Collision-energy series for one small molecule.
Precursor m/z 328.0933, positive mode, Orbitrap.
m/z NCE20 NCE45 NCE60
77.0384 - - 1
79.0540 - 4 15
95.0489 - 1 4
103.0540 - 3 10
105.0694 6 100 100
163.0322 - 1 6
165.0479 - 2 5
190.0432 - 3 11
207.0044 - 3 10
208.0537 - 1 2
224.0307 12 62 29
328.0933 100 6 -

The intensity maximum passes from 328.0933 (C17H18N3S2+) at low energy to 105.0694 (C8H9+) at high energy.
{"adduct": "[M+H]+", "formula": "C17H17N3S2", "smiles": "Nc1nc(SCCc2ccccc2)nc2sc3c(c12)CCC3"}
